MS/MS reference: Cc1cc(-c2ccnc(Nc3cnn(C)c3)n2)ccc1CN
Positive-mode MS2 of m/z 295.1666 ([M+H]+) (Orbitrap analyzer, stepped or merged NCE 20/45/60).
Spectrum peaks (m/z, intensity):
156.0807 (5), 168.0681 (4, C11H8N2+), 183.0916 (10, C12H11N2+), 198.1026 (16, C12H12N3+), 201.1022 (3), 210.1026 (12), 211.1106 (3), 223.1103 (3), 225.1136 (4), 227.1291 (5), 237.1134 (9), 249.1134 (3, C15H13N4+), 251.1290 (9), 266.1400 (8, C15H16N5+), 278.1400 (28, C16H16N5+), 295.1667 (100, C16H19N6+)
